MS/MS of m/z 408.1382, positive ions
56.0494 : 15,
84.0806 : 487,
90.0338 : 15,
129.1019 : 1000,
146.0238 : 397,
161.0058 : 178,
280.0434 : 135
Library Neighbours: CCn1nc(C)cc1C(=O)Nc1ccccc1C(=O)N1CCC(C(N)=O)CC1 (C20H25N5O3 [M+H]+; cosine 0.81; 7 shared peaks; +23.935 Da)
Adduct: [M+H]+
Formula: C22H21N3O3S
Fragments: 280.0434 C16H10NO2S+, 161.0058 C9H5OS+, 146.0238 C8H4NO2+, 129.1019 C6H13N2O+, 84.0806 C5H10N+
Class: Benzothiophenes / 1-benzothiophenes
Smiles: c12ccccc1cc(C(=O)Nc1ccccc1C(=O)NC1CCCCNC1=O)s2
Name: ANA-12
Instrument: Orbitrap ID-X
Collision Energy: NCE 15/20/60 merged
